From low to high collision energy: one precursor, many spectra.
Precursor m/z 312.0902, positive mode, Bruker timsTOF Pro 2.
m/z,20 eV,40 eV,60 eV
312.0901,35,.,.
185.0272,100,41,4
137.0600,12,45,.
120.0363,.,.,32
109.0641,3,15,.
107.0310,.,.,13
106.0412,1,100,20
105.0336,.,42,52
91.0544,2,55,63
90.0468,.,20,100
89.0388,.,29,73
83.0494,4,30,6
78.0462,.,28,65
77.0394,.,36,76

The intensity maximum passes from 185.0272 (C8H9O3S+) at low energy to 90.0468 (C7H6+) at high energy.
Which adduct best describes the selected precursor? [M+H-CH3OH]+
Assign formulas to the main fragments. 185.0272 C8H9O3S+; 137.0600 C8H9O2+; 109.0641 C7H9O+; 106.0412 C7H6O+; 105.0336 C7H5O+; 91.0544 C7H7+; 90.0468 C7H6+; 89.0388 C7H5+
What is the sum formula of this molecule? C15H21NO6S
Candidate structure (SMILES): O=C(O)C1CC(N(C)S(=O)(=O)c2cc(COC)ccc2OC)C1
Record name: (1s,3s)-3-[N-methyl-2-methoxy-5-(methoxymethyl)benzenesulfonamido]cyclobutane-1-carboxylic acid
